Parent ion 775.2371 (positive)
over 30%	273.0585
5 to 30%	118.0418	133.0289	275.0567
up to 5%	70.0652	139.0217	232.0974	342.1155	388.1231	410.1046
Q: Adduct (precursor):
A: [2M+H]+
Q: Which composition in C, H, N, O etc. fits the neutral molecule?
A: C20H21NO5S
Q: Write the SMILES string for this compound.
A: C1CCC(C(=O)O)N1C(=O)c1ccc(CS(=O)(=O)c2ccc(C)cc2)cc1
Q: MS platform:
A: Bruker timsTOF Pro 2
Q: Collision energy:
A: 60 eV
Q: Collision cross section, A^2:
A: 283.6
